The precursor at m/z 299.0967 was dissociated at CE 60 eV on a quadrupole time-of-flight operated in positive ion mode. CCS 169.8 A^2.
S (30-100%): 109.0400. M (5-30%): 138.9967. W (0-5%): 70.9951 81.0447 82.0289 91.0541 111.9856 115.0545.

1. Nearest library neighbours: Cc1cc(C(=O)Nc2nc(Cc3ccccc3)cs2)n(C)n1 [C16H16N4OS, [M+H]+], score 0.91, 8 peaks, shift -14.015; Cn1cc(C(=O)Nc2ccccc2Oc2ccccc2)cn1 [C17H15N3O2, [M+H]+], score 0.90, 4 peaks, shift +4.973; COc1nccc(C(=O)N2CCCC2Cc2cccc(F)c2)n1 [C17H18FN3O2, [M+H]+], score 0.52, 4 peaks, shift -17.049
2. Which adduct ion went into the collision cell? [M+H]+
3. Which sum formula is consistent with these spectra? C15H14N4OS
4. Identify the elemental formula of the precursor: C15H15N4OS+
5. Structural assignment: Cn1nccc1C(=O)Nc1nc(Cc2ccccc2)cs1
